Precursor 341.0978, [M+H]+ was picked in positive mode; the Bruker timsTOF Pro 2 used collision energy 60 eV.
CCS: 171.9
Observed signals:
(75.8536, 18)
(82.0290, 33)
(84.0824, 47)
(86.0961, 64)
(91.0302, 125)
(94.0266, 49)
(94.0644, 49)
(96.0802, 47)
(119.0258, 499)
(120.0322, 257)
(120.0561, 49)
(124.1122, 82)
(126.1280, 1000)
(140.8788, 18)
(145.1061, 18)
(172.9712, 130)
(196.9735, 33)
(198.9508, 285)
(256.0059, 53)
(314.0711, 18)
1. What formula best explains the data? C14H21BrN4O
2. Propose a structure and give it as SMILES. Brc1cnccc1NC(=O)NC(C)CN1CCCCC1
